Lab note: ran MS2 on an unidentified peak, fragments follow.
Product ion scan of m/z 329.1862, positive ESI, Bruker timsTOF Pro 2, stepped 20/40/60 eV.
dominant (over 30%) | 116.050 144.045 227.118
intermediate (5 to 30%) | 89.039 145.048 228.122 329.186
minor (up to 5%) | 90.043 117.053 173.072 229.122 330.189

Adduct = [M+H]+
Formula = C19H24N2O3
Smiles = Cc1ccc(C(=O)N2CCC(OCC3CCCO3)CC2)cc1C#N
